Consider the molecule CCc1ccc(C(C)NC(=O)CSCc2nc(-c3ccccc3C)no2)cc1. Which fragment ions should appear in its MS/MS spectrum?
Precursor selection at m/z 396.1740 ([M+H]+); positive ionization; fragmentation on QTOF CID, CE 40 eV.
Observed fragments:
(91.0546 4)(C7H7+) (104.0168 5)(C3H6NOS+) (105.0702 37)(C8H9+) (133.1016 100)(C10H13+)
CCS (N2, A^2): 198.6
